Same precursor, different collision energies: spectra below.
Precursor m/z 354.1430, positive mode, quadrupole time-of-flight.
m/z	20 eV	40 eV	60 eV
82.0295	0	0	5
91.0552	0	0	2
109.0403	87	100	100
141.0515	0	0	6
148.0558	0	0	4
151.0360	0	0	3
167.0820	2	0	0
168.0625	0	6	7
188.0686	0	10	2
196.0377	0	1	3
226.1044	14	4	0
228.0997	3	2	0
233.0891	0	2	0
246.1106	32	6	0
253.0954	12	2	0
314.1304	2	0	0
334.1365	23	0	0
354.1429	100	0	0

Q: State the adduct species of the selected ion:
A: [M+H]+
Q: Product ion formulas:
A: 334.1365 C17H18F2N3O2+, 246.1106 C12H15F3NO+, 188.0686 C9H9F3N+
Q: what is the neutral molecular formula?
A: C17H18F3N3O2
Q: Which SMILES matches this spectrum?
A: Cc1[nH]ncc1C(=O)N1CC(c2cccc(C(F)(F)F)c2)OCC1C
